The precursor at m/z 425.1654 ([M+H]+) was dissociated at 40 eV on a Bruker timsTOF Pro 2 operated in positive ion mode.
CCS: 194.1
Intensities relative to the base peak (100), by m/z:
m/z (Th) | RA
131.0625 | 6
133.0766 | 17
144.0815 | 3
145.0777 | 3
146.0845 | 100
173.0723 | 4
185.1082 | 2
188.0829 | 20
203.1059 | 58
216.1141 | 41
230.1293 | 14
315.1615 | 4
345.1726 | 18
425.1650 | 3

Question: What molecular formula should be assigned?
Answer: C22H24N4O3S
Question: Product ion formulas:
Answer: 345.1726 C21H21N4O+, 315.1615 C20H19N4+, 230.1293 C13H16N3O+, 216.1141 C12H14N3O+, 188.0829 C10H10N3O+, 173.0723 C10H9N2O+, 146.0845 C9H10N2+, 133.0766 C8H9N2+
Question: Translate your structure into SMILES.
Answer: CS(=O)(=O)Cc1nc2ccccc2n1CC(=O)NCCCn1ccc2ccccc21
